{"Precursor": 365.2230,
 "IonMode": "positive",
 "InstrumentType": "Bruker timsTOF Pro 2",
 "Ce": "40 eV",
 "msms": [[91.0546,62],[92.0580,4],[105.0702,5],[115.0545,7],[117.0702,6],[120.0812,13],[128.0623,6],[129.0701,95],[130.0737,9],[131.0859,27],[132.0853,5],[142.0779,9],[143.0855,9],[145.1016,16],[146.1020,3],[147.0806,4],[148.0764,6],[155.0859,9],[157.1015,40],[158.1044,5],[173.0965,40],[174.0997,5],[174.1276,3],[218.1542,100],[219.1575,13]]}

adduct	[M+H]+
neutral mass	364.2151
precursor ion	C23H29N2O2+
fragments	218.1542 C14H20NO+, 173.0965 C12H13O+, 157.1015 C12H13+, 145.1016 C11H13+, 131.0859 C10H11+, 129.0701 C10H9+, 120.0812 C8H10N+, 91.0546 C7H7+
diagnostic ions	91.0546 = benzyl/tropylium
formula	C23H28N2O2
rdbe	11
groups	amide; secondary amine; benzene ring
smiles	CC(NCC1(c2ccccc2)CCOCC1)C(=O)N1CCc2ccccc21
